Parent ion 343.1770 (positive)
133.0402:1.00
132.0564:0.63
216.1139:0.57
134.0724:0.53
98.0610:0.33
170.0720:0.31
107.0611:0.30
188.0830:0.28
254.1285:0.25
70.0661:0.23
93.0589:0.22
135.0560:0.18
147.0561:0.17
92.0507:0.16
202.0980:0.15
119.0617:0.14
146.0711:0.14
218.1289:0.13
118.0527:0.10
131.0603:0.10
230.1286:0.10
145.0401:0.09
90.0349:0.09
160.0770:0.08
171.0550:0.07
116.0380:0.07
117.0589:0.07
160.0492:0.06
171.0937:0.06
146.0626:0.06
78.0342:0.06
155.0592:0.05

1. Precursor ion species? [M+H]+
2. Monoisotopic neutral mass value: 342.1692
3. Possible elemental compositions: C18H22N4O3 (+1.6 ppm), C15H29ClF2N2S (-3.2 ppm), C14H30O7S (-4.4 ppm), C15H32ClO4P (-8.6 ppm), C16H21F3N4O (+8.7 ppm); 49 CHNOPSFCl formulas within 10 ppm
4. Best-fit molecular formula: C18H22N4O3
5. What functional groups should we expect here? amide, lactam, benzene ring
6. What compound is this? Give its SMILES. CC(C)(C)c1nc(-c2ccc(NC(=O)C3CCC(=O)NC3)cc2)no1
7. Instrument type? Bruker timsTOF Pro 2
8. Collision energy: 60 eV
9. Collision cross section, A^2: 202.4
